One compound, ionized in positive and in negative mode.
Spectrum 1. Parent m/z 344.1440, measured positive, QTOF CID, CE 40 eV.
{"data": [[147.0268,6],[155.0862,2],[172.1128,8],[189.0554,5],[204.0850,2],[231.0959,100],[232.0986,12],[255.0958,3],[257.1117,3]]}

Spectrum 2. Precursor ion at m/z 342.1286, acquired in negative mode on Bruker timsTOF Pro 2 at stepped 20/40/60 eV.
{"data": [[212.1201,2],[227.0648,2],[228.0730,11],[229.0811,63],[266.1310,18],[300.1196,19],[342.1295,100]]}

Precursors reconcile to 343.1367 from 344.1440 as [M+H]+; 343.1359 from 342.1286 as [M-H]-.
Question: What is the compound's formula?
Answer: C18H21N3O2S
Question: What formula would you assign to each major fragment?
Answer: from the [M-H]- precursor, 300.1196 C16H18N3OS-, 229.0811 C13H13N2S-, 228.0730 C13H12N2S-
Question: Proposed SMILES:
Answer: CC(=O)NC(C)C(=O)Nc1nc(-c2ccc3c(c2)CCCC3)cs1
